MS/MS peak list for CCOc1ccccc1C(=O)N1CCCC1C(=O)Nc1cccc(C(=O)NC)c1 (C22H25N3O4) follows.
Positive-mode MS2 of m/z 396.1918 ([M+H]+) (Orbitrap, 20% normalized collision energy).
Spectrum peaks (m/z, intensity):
121.065, 2 <C8H9O+>
149.060, 100 <C9H9O2+>
218.118, 55 <C13H16NO2+>
246.113, 37 <C14H16NO3+>
